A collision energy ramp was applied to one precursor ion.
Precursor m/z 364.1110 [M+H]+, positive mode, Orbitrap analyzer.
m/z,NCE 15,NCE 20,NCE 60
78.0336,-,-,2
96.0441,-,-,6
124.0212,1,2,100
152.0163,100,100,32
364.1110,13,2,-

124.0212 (C6H6NS+) becomes the base peak at high energy, while 152.0163 (C7H6NOS+) holds that role at low energy.
formula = C20H17N3O2S
smiles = O=C(CSc1ccccn1)NN=Cc1cccc(Oc2ccccc2)c1
